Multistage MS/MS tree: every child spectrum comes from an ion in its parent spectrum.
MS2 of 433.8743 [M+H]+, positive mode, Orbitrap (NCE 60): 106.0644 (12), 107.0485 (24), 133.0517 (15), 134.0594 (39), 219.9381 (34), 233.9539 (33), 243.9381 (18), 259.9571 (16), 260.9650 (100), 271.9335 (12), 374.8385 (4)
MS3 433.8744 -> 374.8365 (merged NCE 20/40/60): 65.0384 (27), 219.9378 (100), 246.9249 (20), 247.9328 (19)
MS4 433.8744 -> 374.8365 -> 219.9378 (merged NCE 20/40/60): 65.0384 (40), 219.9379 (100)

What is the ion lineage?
C9H10I2NO3+ -(C2H5NO)-> C7H5I2O2+ -(CIO)-> C6H5IO+
{"formula": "C9H9I2NO3", "class": "Organic acids and derivatives > Carboxylic acids and derivatives", "np_class": "Amino acids and Peptides / Small peptides / Aminoacids", "smiles": "NC(Cc1cc(I)c(O)c(I)c1)C(=O)O", "name": "3,5-Diiodo-L-tyrosine"}
